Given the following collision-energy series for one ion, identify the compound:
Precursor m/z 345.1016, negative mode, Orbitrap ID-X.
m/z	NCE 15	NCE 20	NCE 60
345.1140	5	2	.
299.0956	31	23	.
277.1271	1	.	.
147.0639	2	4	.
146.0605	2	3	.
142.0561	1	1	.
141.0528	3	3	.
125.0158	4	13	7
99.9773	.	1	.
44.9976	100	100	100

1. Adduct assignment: [M+HCOO]-
2. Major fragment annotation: 299.0956 C17H16ClN2O-; 125.0158 C7H6Cl-
3. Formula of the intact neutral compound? C17H17ClN2O
4. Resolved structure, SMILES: O=C(Cc1ccc(Cl)cc1)NCc1cncc(C2CC2)c1
